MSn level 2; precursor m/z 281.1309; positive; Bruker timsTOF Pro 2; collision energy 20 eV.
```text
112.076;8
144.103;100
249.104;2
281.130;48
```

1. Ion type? [M+H]+
2. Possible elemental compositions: C16H21ClO2 (+2.2 ppm), C14H17FN2O3 (+4.7 ppm), C7H20N8S2 (-5.8 ppm), C9H18ClFN6O (+7.7 ppm); 26 CHNOPSFCl formulas within 10 ppm
3. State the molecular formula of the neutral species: C14H17FN2O3
4. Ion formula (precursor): C14H18FN2O3+
5. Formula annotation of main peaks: 144.103 C7H14NO2+; 112.076 C6H10NO+
6. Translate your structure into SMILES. COCC1CN(Cc2nc3ccc(F)cc3o2)CCO1
